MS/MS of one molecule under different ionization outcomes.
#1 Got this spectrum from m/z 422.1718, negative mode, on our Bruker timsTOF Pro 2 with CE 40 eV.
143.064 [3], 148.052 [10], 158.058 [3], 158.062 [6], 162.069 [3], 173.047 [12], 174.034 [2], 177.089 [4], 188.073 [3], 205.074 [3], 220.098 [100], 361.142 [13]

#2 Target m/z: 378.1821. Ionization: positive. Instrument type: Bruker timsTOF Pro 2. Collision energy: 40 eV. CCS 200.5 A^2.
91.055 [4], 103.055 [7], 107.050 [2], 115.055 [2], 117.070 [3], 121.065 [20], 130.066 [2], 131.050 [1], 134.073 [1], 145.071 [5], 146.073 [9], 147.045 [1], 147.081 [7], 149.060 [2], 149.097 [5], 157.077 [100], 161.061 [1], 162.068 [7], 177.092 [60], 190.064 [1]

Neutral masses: 377.1736 from 422.1718 as [M+HCOO]-; 377.1748 from 378.1821 as [M+H]+.
FORMULA	C22H23N3O3
FRAGMENTS	from the [M+HCOO]- precursor, 220.098 C12H14NO3-, 158.062 C10H8NO-, 148.052 C7H6N3O-
SMILES	COc1ccc(OC)c(C2CC2C(=O)NCc2ncc(-c3ccccc3)[nH]2)c1
